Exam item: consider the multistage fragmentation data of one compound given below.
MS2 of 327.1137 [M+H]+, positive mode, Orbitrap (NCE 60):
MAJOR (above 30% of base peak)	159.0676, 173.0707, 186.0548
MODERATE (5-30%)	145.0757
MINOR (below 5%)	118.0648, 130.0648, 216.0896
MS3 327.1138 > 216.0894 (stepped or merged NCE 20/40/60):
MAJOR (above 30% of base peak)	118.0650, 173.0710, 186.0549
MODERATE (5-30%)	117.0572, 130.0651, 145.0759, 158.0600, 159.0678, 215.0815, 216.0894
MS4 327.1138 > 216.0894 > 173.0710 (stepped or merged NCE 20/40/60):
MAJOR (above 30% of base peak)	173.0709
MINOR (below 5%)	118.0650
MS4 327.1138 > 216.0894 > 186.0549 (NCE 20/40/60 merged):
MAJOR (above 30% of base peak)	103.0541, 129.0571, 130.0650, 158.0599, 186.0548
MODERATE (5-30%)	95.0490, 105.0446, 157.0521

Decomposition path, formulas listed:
C18H16FN2O3+ -(C6H4FO)-> C12H12N2O2+ -(C2H3O)-> C10H9N2O+
C18H16FN2O3+ -(C6H4FO)-> C12H12N2O2+ -(CH4N)-> C11H8NO2+
FORMULA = C18H15FN2O3
SMILES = O=C(COc1ccc(F)cc1)NCc1ccnc(-c2ccco2)c1
